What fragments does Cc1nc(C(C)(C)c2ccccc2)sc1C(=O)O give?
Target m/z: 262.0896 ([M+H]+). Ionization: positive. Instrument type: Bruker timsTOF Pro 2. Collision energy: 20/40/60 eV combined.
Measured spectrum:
- Tall (30-100%): 91.055 262.090 [C14H16NO2S+]
- Medium (5-30%): 100.022 [C4H6NS+] 119.087 [C9H11+] 144.013 [C5H6NO2S+] 184.044 [C8H10NO2S+] 247.067 [C13H13NO2S+]
- Short (0-5%): 246.059 [C13H12NO2S+]
